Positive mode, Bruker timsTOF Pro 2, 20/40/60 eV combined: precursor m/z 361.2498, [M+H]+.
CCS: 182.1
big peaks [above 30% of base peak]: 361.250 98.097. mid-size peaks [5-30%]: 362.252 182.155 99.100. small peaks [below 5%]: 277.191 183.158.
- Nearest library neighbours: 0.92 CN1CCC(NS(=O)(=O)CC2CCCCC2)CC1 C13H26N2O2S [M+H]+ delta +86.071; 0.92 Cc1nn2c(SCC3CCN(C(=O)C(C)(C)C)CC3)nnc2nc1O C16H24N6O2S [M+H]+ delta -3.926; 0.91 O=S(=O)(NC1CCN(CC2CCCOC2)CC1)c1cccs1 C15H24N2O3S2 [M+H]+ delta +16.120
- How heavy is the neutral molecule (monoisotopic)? 360.2413
- Anyone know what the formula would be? C21H32N2O3
- Fragmentation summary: 182.155 C11H20NO+, 98.097 C6H12N+
- m/z 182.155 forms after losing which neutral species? C10H13NO2
- Functional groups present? amide, aniline nitrogen, benzene ring, piperidine
- 2D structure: CC(C)CC(=O)N1CCC(CNc2ccccc2OC2CCOC2)CC1
- Chemical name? 3-methyl-1-[4-({[2-(oxolan-3-yloxy)phenyl]amino}methyl)piperidin-1-yl]butan-1-one
